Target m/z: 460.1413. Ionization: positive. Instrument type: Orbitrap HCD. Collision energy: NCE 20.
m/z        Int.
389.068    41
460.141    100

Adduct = [M+H]+
Candidate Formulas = C21H23Cl2N7O (-0.2 ppm), C15H20F2N9O4P (-0.8 ppm), C16H20ClF2N9O3 (-1.2 ppm), C25H14FN9 (-3.5 ppm), C15H26FN3O10S (+3.8 ppm); 139 CHNOPSFCl formulas within 5 ppm
Formula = C21H23Cl2N7O
Precursor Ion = C21H24Cl2N7O+
Class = Piperazines
Groups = tertiary amine, aniline nitrogen, benzene ring, piperazine, pyrimidine, aryl chloride
Smiles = CCN1CCN(c2ncc(-c3cc(=O)nc(Nc4cc(Cl)cc(Cl)c4)[nH]3)c(C)n2)CC1
